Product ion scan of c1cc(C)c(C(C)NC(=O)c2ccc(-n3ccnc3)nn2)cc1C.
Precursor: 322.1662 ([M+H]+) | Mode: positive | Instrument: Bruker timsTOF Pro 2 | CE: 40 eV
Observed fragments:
+++ (> 30 %): m/z 190.073 [C8H8N5O+]
++ (5–30 %): m/z 69.046 [C3H5N2+] 79.030 [C4H3N2+] 120.056 [C6H6N3+] 322.167 [C18H20N5O+]
+ (≤ 5 %): m/z 133.102 [C10H13+] 147.067 [C7H7N4+] 148.113 [C10H14N+]
